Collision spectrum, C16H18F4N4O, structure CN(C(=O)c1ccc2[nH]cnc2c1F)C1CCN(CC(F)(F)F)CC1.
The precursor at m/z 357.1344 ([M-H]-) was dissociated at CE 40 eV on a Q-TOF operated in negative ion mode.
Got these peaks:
mass/charge int Annotation
357.1351 100 C16H17F4N4O-
192.0582 61 C9H7FN3O-
287.1321 26 C15H16FN4O-
135.0373 15
134.0289 14 C7H3FN2-
171.0442 7
198.0680 2 C11H8N3O-
190.0429 2 C9H5FN3O-
218.0742 2 C11H9FN3O-
CCS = 182.1
